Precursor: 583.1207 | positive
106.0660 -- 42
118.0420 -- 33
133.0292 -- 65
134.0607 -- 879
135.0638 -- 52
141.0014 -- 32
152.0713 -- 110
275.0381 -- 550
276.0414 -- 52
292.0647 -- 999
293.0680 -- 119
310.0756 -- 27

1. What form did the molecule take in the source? [2M+H]+
2. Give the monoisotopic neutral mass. 291.0565
3. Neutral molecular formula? C14H13NO4S
4. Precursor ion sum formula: C28H27N2O8S2+
5. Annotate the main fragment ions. 292.0647 C14H14NO4S+; 275.0381 C14H11O4S+; 134.0607 C8H8NO+; 118.0420 C8H6O+; 106.0660 C7H8N+
6. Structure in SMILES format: c1cc(S(=O)(=O)Cc2cccc(C(N)=O)c2)ccc1O
7. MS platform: Bruker timsTOF Pro 2
8. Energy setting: stepped 20/40/60 eV
9. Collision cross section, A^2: 232.8
